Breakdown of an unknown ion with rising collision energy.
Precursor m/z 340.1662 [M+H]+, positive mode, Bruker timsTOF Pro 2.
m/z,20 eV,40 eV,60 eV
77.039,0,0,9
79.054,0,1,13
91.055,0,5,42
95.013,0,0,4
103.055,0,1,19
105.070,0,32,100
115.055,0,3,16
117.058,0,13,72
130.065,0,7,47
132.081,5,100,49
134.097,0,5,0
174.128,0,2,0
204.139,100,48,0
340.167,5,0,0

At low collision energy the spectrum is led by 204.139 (C13H18NO+); at high energy, 105.070 (C8H9+) takes over.
FORMULA: C19H21N3O3
SMILES: CC1(C)COC(c2ccccc2)CN1Cc1nnc(-c2ccco2)o1
NAME: 4-{[5-(furan-2-yl)-1,3,4-oxadiazol-2-yl]methyl}-5,5-dimethyl-2-phenylmorpholine
